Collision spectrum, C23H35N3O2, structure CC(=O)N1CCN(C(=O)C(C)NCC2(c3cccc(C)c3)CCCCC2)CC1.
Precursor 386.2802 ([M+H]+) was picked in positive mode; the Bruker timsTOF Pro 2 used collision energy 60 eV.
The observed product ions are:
{"Mz": [77.039, 79.055, 87.092, 95.087, 103.055, 105.071, 119.086, 129.103], "height": [0.07, 0.07, 0.06, 0.03, 0.05, 1.00, 0.03, 0.03], "label": ["C6H5+", "C6H7+", "C4H11N2+", "C7H11+", "C8H7+", "C8H9+", "C9H11+", "C6H13N2O+"]}
Collision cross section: 193.3
